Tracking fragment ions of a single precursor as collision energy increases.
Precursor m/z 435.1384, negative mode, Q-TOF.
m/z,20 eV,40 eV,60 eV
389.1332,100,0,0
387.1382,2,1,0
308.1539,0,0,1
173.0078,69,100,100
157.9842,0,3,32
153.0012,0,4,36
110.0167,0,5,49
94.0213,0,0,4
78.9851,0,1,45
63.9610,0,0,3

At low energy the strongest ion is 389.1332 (C20H22FN2O3S-), but at high energy 173.0078 (C7H6FO2S-) outgrows it.
Adduct: [M+HCOO]-
Fragments: 389.1332 C20H22FN2O3S-; 173.0078 C7H6FO2S-; 157.9842 C6H3FO2S-; 153.0012 C7H5O2S-; 78.9851 CH3O2S-
Formula: C20H23FN2O3S
Smiles: CS(=O)(=O)c1ccc(F)c(C(=O)NC2CCN(Cc3ccccc3)CC2)c1
Name: N-(1-benzylpiperidin-4-yl)-2-fluoro-5-methanesulfonylbenzamide
